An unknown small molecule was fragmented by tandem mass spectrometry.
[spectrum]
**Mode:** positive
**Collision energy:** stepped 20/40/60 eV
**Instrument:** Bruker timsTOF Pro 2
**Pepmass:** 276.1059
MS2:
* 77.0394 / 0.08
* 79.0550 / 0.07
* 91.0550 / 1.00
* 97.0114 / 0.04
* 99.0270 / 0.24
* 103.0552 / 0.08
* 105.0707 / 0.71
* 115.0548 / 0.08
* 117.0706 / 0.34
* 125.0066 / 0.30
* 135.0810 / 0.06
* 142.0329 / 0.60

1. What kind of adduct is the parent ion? [M+H]+
2. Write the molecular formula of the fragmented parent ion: C15H18NO2S+
3. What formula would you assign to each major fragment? 142.0329 C6H8NOS+, 105.0707 C8H9+, 91.0550 C7H7+
4. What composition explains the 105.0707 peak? C8H9+
5. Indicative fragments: 91.0550 = benzyl/tropylium, 77.0394 = phenyl
6. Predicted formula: C15H17NO2S
7. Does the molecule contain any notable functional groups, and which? amide, alcohol, benzene ring, thiophene
8. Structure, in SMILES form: c1scc(C(=O)NC(CCO)c2ccccc2)c1C
